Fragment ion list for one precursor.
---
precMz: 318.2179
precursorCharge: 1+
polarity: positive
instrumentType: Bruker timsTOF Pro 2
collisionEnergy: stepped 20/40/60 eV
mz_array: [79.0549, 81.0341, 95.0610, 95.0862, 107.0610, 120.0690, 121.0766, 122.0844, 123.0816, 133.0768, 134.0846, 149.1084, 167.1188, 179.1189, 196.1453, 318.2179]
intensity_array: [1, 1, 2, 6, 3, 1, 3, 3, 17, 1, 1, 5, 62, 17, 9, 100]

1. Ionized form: [M+H]+
2. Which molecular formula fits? C18H27N3O2
3. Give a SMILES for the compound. O=C(C=C1CCCCC1)NCC1CCCOC1c1nccn1C
